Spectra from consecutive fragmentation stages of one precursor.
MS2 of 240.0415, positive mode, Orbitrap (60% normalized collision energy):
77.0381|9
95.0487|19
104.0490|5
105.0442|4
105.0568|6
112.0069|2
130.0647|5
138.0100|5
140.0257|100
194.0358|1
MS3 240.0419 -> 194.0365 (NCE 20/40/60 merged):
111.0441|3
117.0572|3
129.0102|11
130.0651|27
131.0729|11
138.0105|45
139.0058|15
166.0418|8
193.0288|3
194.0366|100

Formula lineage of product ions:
C11H11ClNO3+ -(CH2O2)-> C10H9ClNO+
The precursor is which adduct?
[M+H]+
Write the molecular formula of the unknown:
C11H10ClNO3
In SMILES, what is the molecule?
O=C(O)C1CC(=O)N(c2ccccc2Cl)C1
